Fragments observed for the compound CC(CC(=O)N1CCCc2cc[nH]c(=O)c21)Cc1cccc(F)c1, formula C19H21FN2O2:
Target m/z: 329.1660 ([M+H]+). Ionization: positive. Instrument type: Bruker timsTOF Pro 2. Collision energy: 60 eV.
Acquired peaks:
high [>30%]: 123.0557 [C6H7N2O+] / 151.0870 [C8H11N2O+] / 133.0763 [C8H9N2+] / 109.0452 [C7H6F+] / 95.0607 [C5H7N2+]
mid [5-30%]: 106.0653 [C7H8N+] / 105.0449 [C6H5N2+] / 125.0705
